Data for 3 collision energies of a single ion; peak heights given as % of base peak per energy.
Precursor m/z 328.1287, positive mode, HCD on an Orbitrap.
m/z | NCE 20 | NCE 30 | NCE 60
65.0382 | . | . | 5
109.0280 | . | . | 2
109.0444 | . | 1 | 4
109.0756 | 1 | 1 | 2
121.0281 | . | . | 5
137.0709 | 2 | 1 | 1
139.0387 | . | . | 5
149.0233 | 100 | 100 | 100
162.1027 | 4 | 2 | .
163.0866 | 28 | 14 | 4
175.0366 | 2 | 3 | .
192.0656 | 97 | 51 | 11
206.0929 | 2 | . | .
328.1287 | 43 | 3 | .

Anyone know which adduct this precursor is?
[M+H]+
Elemental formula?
C17H17N3O4
Connectivity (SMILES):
O=C(NCCn1nc(C2CC2)ccc1=O)c1ccc2c(c1)OCO2
